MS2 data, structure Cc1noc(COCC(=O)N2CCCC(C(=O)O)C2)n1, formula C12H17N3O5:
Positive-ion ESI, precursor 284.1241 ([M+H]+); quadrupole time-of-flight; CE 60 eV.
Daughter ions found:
# Mass, height
82.0662, 20
84.0818, 50
94.0662, 30
96.0820, 10
97.0406, 100
99.0451, 23
110.0617, 12
142.0876, 23
CCS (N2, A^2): 160.1
